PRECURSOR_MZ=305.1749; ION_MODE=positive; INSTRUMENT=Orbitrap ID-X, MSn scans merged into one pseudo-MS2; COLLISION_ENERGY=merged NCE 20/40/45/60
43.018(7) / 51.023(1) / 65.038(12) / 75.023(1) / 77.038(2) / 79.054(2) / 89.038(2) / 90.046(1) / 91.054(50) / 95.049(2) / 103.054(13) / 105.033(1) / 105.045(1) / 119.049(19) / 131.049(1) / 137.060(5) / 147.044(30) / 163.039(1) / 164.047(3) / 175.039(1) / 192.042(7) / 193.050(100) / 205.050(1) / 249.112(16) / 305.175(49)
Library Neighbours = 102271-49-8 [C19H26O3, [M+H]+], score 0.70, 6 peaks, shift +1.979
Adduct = [M+H]+
Formula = C18H24O4
Neutral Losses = C4H8 (butene) to 249.112
Smiles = c1cc(OCCCC)c(OCCCC)c2oc(=O)cc(C)c12
